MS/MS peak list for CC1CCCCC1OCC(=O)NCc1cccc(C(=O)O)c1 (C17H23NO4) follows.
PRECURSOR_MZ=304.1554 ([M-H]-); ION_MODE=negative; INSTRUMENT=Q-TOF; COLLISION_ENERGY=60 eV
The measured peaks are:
- 74.0250 Th, 100 "C2H4NO2-"
- 77.0396 Th, 61 "C6H5-"
- 83.0504 Th, 6 "C5H7O-"
- 93.0339 Th, 4 "C6H5O-"
- 104.0499 Th, 7 "C7H6N-"
- 106.0658 Th, 8 "C7H8N-"
- 109.0663 Th, 35 "C7H9O-"
- 111.0814 Th, 45 "C7H11O-"
- 113.0969 Th, 5 "C7H13O-"
- 116.0513 Th, 3 "C8H6N-"
- 134.0615 Th, 8 "C8H8NO-"
- 162.0545 Th, 3 "C9H8NO2-"
- 164.0712 Th, 4 "C9H10NO2-"
- 164.0815 Th, 2
- 170.1197 Th, 16 "C9H16NO2-"
